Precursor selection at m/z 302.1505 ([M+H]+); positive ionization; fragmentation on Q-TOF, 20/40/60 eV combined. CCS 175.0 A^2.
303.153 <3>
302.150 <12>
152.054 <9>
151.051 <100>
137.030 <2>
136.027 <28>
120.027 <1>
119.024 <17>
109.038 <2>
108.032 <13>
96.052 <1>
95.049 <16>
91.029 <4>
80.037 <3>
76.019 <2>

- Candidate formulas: C8H21ClFN7O2 (+1.0 ppm), C16H19N3O3 (+1.9 ppm), C13H23ClF3NO (+4.0 ppm), C16H19F4N (-7.1 ppm); 30 CHNOPSFCl formulas within 10 ppm
- Molecular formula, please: C16H19N3O3
- Major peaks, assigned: 151.051 C7H7N2O2+, 136.027 C6H4N2O2+, 119.024 C6H3N2O+
- Which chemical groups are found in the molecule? methoxy; urea; pyridine; furan
- What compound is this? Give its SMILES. N(C(=O)N(Cc1ccc(C)o1)C1CC1)c1ccc(OC)nc1
